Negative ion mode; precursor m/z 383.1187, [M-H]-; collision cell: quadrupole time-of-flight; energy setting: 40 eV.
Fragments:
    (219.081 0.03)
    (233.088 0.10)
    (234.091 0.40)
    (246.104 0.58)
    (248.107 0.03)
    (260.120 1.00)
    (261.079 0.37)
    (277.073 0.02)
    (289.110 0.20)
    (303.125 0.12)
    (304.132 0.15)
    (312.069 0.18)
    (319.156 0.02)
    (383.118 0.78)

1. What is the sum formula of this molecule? C19H20N4O3S
2. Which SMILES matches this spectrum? CC(C)C(=O)Nc1ccc(Nc2ncnc3ccc(S(C)(=O)=O)cc23)cc1
